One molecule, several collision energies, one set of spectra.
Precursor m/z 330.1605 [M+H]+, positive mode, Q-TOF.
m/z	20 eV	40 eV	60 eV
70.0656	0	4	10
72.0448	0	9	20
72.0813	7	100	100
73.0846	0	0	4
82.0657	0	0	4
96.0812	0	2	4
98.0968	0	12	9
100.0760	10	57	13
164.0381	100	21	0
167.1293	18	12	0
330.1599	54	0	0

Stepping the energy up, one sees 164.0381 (C5H10NO3S+) lose its lead to 72.0813 (C4H10N+).
Assigned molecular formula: C13H23N5O3S. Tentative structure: CC(C(=O)N(C)C)S(=O)(=O)N1CCCC(Cn2cncn2)C1.
